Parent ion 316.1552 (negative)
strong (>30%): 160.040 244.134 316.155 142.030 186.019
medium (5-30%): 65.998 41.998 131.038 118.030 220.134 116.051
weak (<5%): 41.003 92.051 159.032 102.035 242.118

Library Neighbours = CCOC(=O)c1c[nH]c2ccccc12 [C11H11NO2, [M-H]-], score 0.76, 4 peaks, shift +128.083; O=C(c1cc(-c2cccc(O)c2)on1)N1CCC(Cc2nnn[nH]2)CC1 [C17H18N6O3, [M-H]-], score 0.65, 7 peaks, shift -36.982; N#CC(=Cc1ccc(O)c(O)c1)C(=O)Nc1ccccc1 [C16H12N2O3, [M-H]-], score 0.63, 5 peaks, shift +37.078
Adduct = [M-H]-
Candidate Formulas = C18H23NO4 (-0.7 ppm), C10H25ClFN5O3 (-1.6 ppm), C12H24N5O3P (+2.5 ppm), C15H24FNO5 (-4.3 ppm), C19H19N5 (-4.9 ppm); 17 CHNOPSFCl formulas within 5 ppm
Formula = C18H23NO4
Groups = ester, benzene ring, pyridine
Smiles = CCCCCCn1c(=O)c(C(=O)OCC)c(O)c2ccccc21
Name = Ethyl 1-hexyl-4-hydroxy-2-oxo-1,2-dihydro-3-quinolinecarboxylate
Instrument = Orbitrap ID-X, MSn scans merged into one pseudo-MS2
Collision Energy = stepped or merged NCE 20/40/45/60
